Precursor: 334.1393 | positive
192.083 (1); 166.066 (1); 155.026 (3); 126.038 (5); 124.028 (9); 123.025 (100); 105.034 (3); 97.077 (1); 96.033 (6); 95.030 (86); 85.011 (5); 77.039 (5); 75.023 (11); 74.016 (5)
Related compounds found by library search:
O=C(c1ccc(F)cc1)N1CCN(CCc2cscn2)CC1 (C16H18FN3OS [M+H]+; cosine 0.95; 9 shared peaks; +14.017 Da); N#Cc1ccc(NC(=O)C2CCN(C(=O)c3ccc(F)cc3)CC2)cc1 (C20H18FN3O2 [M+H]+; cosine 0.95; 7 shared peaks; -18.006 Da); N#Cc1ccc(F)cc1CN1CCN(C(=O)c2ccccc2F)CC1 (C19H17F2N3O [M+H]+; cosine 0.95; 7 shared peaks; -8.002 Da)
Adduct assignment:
[M+H]+
Possible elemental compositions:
C16H19N3O5 (-1.3 ppm), C8H21ClFN7O4 (-2.2 ppm), C17H20FN3OS (+2.7 ppm), C13H20FN3O6 (-4.8 ppm); 54 CHNOPSFCl formulas within 10 ppm
Chemical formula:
C17H20FN3OS
Structure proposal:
Cc1nc(CCN2CCN(C(=O)c3ccc(F)cc3)CC2)cs1
Which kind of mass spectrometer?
Bruker timsTOF Pro 2
Which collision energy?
60 eV
Collision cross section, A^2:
181.2
